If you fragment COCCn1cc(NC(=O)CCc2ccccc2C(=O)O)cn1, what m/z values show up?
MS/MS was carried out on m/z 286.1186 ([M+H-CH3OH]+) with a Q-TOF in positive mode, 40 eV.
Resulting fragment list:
77.040 3 C6H5+
79.055 14 C6H7+
81.071 26
109.065 25 C7H9O+
120.056 6 C6H6N3+
148.051 33 C7H6N3O+
174.030 4
178.062 100 C8H8N3O2+
204.041 6
CCS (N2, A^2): 171.0
